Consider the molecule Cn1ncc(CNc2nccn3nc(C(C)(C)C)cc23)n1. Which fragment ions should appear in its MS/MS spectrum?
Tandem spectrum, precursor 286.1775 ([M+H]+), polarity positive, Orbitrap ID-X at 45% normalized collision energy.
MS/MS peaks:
{"ions": [
  {"mz": 69.0446, "intensity": 77},
  {"mz": 96.0555, "intensity": 999, "ann": "C4H6N3+"},
  {"mz": 114.0662, "intensity": 50},
  {"mz": 203.1293, "intensity": 53, "ann": "C11H15N4+"}
]}
